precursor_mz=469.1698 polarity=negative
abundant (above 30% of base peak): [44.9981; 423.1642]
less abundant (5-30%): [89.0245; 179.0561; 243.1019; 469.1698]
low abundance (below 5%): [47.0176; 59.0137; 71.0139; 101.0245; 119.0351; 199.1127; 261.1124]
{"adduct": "[M+HCOO]-", "formula": "C21H28O9", "precursor_ion": "C22H29O11-", "fragments": "423.1642 C21H27O9-; 243.1019 C15H15O3-; 199.1127 C14H15O-; 179.0561 C6H11O6-; 119.0351 C4H7O4-; 89.0245 C3H5O3-; 44.9981 CHO2-", "np_class": "Terpenoids; Sesquiterpenoids; Guaiane sesquiterpenoids", "smiles": "CC1=C2C(=O)C=C(COC3OC(CO)C(O)C(O)C3O)C2C2OC(=O)C(C)C2CC1", "name": "Crepidiaside B", "reported_from": "Cichorium intybus, Cichorium endivia, Lactuca virosa and others", "instrument": "Orbitrap ID-X", "collision_energy": "15% (normalized)"}
